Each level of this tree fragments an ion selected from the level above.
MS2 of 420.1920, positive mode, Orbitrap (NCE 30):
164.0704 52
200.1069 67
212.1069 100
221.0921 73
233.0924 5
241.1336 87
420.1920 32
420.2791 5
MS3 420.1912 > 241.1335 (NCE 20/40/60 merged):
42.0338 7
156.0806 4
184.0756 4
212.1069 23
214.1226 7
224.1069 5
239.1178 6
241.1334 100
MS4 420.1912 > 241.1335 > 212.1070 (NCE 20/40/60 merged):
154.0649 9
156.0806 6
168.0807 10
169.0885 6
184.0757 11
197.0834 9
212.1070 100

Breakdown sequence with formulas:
C24H26N3O4+ -(C9H9NO3)-> C15H17N2O+ -(CH3N)-> C14H14NO+
Ionization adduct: [M+H]+. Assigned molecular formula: C24H25N3O4. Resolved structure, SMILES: Cc1cc(C)c2[nH]c3c(c(=O)c2c1)CN(CC(=O)Nc1ccc2c(c1)OCCO2)CC3.
